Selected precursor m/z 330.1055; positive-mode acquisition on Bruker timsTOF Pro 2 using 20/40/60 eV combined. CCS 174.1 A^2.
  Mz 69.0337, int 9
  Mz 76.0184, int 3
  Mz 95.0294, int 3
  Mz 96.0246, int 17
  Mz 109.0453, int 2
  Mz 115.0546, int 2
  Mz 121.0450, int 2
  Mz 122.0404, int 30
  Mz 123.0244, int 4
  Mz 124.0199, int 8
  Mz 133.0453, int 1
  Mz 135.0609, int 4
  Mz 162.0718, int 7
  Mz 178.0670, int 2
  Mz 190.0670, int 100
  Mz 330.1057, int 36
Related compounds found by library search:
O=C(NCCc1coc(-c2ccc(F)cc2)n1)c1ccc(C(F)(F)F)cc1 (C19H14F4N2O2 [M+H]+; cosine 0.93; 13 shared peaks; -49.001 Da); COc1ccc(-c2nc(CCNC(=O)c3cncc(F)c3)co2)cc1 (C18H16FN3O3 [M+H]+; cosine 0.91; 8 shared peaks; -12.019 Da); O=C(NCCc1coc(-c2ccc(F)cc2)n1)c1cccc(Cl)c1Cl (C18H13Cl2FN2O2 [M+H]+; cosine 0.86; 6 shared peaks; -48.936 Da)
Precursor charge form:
[M+H]+
Provide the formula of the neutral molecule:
C17H13F2N3O2
Assigned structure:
O=C(NCCc1coc(-c2ccc(F)cc2)n1)c1cncc(F)c1
